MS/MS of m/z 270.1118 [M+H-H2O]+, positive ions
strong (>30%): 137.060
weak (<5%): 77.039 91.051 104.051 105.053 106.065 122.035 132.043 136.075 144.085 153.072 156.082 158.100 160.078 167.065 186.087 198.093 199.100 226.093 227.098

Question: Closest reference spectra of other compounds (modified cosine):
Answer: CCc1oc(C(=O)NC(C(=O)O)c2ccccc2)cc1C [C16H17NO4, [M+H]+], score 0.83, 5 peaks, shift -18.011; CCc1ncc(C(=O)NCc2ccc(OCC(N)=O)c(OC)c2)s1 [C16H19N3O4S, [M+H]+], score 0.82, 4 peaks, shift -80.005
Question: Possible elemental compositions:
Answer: C11H17F4NO3 (+2.2 ppm), C16H17NO4 (-2.3 ppm), C9H14FN7O3 (+3.0 ppm), C9H14F5N5 (-6.4 ppm); 28 CHNOPSFCl formulas within 10 ppm
Question: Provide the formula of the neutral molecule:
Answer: C16H17NO4
Question: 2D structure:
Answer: CCc1cc(C)c(C(=O)Nc2cc(C(=O)O)ccc2C)o1
Question: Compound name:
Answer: 3-(5-ethyl-3-methylfuran-2-amido)-4-methylbenzoic acid
Question: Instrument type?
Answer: Bruker timsTOF Pro 2
Question: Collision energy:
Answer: 40 eV
Question: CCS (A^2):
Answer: 164.2
